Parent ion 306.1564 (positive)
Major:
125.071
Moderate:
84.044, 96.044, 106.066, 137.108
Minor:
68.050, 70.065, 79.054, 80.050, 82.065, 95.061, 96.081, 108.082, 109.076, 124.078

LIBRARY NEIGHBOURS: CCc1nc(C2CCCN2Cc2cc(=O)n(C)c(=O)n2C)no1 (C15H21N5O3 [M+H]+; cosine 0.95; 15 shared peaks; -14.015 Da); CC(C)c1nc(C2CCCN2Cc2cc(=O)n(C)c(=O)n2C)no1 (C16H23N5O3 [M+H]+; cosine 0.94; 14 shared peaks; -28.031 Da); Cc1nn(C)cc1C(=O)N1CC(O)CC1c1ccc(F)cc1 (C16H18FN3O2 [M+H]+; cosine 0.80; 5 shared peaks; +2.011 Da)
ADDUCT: [M+H]+
FORMULA: C14H19N5O3
SMILES: Cc1nc(C2CCCN2Cc2cc(=O)n(C)c(=O)n2C)no1
INSTRUMENT: Bruker timsTOF Pro 2
COLLISION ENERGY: 60 eV
CCS: 168.2
